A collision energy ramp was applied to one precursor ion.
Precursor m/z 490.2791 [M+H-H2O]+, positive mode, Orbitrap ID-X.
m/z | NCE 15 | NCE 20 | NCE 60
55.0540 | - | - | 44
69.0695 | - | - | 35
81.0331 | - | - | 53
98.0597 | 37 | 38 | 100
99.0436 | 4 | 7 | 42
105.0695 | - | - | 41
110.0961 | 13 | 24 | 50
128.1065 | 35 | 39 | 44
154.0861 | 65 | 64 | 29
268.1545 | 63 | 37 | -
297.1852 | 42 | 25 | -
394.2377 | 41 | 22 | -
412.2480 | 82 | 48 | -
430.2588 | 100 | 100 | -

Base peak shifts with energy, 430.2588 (C25H36NO5+) first, then 98.0597 (C5H8NO+) at the top of the ramp.
Fragments	430.2588 C25H36NO5+, 412.2480 C25H34NO4+, 394.2377 C25H32NO3+, 297.1852 C20H25O2+, 268.1545 C14H22NO4+, 154.0861 C8H12NO2+, 128.1065 C7H14NO+, 110.0961 C7H12N+
Formula	C27H41NO8
Smiles	CC(=O)OC(C)C=CC(=O)NC1CC(C)C(CC=C(C)C=CC2OC(C)(O)CC3(CO3)C2O)OC1C
Reported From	Burkholderia thailandensis
